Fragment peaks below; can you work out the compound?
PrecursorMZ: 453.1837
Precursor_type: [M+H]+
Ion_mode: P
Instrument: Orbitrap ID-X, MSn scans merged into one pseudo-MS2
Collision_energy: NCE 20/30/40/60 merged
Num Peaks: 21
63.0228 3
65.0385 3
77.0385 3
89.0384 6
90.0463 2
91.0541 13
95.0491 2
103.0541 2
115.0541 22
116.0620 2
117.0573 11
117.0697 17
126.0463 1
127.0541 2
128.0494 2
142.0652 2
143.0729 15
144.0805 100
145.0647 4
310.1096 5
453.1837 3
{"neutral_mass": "452.1761", "precursor_ion": "C26H22FN6O+", "fragments": "310.1096 C16H13FN5O+, 144.0805 C10H10N+, 115.0541 C9H7+, 77.0385 C6H5+", "diagnostic_ions": "77.0385 = phenyl", "formula": "C26H21FN6O", "smiles": "n1(CCc2c[nH]c3ccccc23)ccc2c(nnc3c(-c4ccc(F)cc4)c(CC)nn32)c1=O", "name": "2-ethyl-3-(4-fluorophenyl)-7-[2-(1H-indol-3-yl)ethyl]pyrazolo[5,1-c]pyrido[4,3-e][1,2,4]triazin-6(7H)-one"}
